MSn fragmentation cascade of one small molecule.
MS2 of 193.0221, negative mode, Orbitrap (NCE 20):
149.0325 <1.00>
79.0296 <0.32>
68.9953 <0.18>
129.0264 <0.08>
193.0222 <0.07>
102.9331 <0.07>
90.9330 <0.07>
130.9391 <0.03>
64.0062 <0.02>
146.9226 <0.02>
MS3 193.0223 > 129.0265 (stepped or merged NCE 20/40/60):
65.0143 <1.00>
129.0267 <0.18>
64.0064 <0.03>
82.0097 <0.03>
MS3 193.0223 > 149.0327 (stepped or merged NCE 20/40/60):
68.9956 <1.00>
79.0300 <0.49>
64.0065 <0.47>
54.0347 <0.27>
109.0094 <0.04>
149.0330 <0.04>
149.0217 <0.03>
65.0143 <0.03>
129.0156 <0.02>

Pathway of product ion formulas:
C6H4F3N2O2- -(CHFO2)-> C5H3F2N2-
C6H4F3N2O2- -(CO2)-> C5H4F3N2-
Q: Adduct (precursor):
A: [M-H]-
Q: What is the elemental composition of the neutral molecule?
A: C6H5F3N2O2
Q: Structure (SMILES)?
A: Cn1nc(C(F)(F)F)cc1C(=O)O
